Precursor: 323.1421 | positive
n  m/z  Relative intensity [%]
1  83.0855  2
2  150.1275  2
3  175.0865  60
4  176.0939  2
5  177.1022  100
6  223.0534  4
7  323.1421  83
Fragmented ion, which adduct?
[M+H]+
Formula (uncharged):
C16H22N2O3S
Fragment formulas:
223.0534 C10H11N2O2S+; 177.1022 C10H13N2O+; 175.0865 C10H11N2O+
Determine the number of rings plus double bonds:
7
Which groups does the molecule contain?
lactam, aniline nitrogen, sulfonamide, benzene ring
Proposed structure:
O=C1CCCN1c1ccc(NS(=O)(=O)C2CCCCC2)cc1
MS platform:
Orbitrap ID-X
Which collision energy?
NCE 20
